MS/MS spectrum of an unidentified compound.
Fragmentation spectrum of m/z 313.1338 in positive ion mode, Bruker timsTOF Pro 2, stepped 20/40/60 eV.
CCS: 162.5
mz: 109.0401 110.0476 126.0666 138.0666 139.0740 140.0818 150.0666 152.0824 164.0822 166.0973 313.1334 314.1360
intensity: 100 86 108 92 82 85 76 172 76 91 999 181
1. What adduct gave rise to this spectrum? [M+H]+
2. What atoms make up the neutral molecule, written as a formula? C13H20N4O3S
3. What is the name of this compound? 1-(cyclopropanesulfonyl)-4-(4-methoxypyrimidin-2-yl)-1,4-diazepane
4. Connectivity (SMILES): COc1ccnc(N2CCCN(S(=O)(=O)C3CC3)CC2)n1
